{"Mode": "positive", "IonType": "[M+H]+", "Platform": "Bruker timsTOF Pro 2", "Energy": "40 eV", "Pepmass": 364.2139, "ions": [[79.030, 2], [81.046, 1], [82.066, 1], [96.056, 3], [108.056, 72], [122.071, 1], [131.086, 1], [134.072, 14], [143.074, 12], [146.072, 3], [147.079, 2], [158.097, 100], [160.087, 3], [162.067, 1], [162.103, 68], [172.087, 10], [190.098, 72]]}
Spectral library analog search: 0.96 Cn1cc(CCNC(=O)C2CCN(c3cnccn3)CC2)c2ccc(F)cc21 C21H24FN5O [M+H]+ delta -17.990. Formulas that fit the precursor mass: C21H25N5O (+2.0 ppm), C19H30N3O2P (-2.6 ppm), C21H33NS2 (+3.3 ppm); 31 CHNOPSFCl formulas within 10 ppm. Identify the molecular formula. C21H25N5O. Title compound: N-[2-(7-methyl-1H-indol-3-yl)ethyl]-1-(pyrazin-2-yl)piperidine-4-carboxamide. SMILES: Cc1cccc2c(CCNC(=O)C3CCN(c4cnccn4)CC3)c[nH]c12.
